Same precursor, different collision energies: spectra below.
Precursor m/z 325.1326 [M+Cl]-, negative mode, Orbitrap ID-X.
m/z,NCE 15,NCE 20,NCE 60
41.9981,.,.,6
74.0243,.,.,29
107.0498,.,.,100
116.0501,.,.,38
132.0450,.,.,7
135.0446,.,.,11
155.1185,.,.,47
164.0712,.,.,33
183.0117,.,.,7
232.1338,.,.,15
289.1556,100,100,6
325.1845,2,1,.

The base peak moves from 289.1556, C16H21N2O3-, at the lowest energy to 107.0498, C7H7O-, at the highest.
Question: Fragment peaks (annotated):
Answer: 289.1556 C16H21N2O3-; 164.0712 C9H10NO2-; 155.1185 C8H15N2O-; 135.0446 C8H7O2-; 116.0501 C8H6N-; 107.0498 C7H7O-
Question: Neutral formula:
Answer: C16H22N2O3
Question: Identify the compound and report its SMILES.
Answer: Cc1ccc(O)c(C(=O)NCC(=O)NC2CCCCC2)c1
